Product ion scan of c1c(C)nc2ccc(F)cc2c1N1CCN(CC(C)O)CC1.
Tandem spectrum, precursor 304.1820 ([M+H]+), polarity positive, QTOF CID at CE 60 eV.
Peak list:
m/z 160.0562 I 20
m/z 161.0623 I 100
m/z 162.0711 I 73
m/z 169.0765 I 24
m/z 175.0792 I 86
m/z 176.0850 I 48
m/z 187.0673 I 17
m/z 188.0758 I 35
m/z 189.0826 I 93
m/z 201.0827 I 40
m/z 203.0983 I 51
m/z 215.0981 I 18
CCS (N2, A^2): 174.8
